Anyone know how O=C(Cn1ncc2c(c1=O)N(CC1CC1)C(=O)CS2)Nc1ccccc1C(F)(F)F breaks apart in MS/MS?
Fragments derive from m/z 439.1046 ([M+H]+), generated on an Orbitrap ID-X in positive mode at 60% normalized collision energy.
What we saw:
250.0642	0.28
224.0122	0.09
214.0280	0.55
196.0172	1.00
180.0476	0.09
167.9986	0.31
152.0526	0.07
55.0541	0.15
